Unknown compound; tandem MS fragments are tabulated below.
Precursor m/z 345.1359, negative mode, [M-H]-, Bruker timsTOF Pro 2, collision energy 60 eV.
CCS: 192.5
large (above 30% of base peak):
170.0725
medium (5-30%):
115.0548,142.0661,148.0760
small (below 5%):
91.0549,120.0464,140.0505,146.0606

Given [M-H]-, one obtains M = 345.1359 + 1.0073 = 346.1432 Da.
Formula: C20H18N4O2, +0.6 ppm, RDBE 14 (one of 72 candidates at 10 ppm).
What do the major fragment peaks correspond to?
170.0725 C10H8N3-, loss of C10H9NO2
148.0760 C9H10NO-, loss of C11H7N3O
146.0606 C9H8NO-, loss of C11H9N3O
142.0661 C10H8N-, loss of C10H9N3O2
120.0464 C7H6NO-, loss of C13H11N3O
The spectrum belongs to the C20H18N4O2 compound O=C(Nc1ccc(-c2ccccc2)nn1)c1cc2c([nH]c1=O)CCCC2.
